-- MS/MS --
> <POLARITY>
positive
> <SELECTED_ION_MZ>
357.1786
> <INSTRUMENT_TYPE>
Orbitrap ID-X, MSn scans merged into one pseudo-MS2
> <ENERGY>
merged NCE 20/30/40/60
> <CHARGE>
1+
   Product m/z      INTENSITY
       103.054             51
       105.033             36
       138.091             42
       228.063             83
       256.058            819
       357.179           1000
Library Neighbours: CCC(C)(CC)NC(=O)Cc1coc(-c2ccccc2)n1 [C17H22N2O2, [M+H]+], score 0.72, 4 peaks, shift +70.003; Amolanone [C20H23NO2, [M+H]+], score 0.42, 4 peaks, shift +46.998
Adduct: [M+Na]+
Neutral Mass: 334.1893
Candidate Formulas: C18H26N2O4 (+0.4 ppm), C11H26N8O2S (-1.7 ppm), C19H27FN2S (+4.4 ppm); 14 CHNOPSFCl formulas within 5 ppm
Formula: C18H26N2O4
Fragments: 256.058 C12H11NNaO4+, 228.063 C11H11NNaO3+, 138.091 C8H12NO+, 105.033 C7H5O+
Diagnostic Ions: 105.033 = benzoyl
Class: Carboxylic acids and derivatives / Amino acids, peptides, and analogues
Smiles: CCCN(CCC)C(=O)C(CCC(=O)O)NC(=O)c1ccccc1
Name: proglumide
